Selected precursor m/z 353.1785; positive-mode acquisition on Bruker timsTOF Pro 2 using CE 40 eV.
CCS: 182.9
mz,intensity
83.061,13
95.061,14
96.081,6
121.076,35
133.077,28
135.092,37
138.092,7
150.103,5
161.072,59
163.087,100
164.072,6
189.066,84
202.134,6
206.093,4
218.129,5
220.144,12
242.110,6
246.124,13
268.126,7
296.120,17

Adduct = [M+H]+
Formula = C17H22F2N4O2
Smiles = C1CC(C(=O)NC2CC(F)(F)C2)C(c2nccn2C)N(C2CC2)C1=O
